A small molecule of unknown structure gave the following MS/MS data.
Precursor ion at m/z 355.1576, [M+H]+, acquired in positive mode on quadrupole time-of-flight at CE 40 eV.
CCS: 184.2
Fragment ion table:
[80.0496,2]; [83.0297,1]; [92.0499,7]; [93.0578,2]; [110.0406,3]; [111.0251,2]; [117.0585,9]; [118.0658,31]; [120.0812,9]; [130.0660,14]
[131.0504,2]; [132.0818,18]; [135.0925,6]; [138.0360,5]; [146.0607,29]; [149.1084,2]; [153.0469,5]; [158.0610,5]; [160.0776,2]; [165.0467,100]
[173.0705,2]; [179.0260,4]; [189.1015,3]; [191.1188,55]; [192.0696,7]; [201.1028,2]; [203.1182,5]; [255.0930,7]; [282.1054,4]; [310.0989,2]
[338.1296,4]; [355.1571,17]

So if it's [M+H]+, the molecule itself is 355.1576 - 1.0073 = 354.1503 Da.
Accurate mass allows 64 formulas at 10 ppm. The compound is C19H19FN4O2 (+3.2 ppm, 12 rings plus double bonds).
Explaining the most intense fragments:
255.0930 C15H12FN2O+, loss of C4H8N2O
203.1182 C12H15N2O+, loss of C7H5FN2O
192.0696 C10H9FN2O+, loss of C9H11N2O
165.0467 C8H6FN2O+, loss of C11H14N2O
138.0360 C7H5FNO+, loss of C12H15N3O
120.0812 C8H10N+, loss of C11H10FN3O2
92.0499 C6H6N+, loss of C13H14FN3O2
Which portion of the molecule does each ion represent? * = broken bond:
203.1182 *CC1CC(=O)N(CC)C1c1cccnc1
192.0696 *CC(*)CNc1nc2cc(F)ccc2o1
165.0467 *CNc1nc2cc(F)ccc2o1
138.0360 *c1nc2cc(F)ccc2o1
Match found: C19H19FN4O2 / CCN1C(=O)CC(CNc2nc3cc(F)ccc3o2)C1c1cccnc1
